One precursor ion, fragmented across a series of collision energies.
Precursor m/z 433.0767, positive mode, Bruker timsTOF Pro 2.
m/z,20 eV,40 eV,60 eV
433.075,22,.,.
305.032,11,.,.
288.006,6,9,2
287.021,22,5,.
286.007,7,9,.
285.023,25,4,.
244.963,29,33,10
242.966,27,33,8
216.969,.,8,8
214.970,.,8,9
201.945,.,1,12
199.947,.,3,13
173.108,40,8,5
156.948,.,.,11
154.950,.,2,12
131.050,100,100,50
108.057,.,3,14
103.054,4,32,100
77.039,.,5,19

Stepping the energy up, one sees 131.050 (C9H7O+) lose its lead to 103.054 (C8H7+).
1. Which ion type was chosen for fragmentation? [M+H]+
2. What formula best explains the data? C20H21BrN2O4
3. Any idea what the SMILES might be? COc1cc(C(=O)N2CCNC(=O)CC2c2ccccc2)cc(OC)c1Br
